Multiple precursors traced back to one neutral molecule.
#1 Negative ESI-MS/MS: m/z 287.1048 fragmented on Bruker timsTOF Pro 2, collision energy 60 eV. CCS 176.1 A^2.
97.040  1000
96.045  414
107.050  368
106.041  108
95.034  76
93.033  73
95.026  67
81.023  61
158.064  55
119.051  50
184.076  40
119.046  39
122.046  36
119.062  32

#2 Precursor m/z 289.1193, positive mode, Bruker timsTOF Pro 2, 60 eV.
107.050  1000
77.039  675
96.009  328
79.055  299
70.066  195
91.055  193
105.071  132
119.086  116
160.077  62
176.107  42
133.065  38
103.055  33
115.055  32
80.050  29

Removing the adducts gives 288.1121 from 287.1048 as [M-H]-, 288.1120 from 289.1193 as [M+H]+.
1. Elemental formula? C15H16N2O4
2. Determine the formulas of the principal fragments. from the [M+H]+ precursor, 107.050 C7H7O+, 96.009 C4H2NO2+, 79.055 C6H7+, 77.039 C6H5+, 70.066 C4H8N+
3. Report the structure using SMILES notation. CC1CN(Cc2nc(C(=O)O)co2)Cc2ccccc2O1
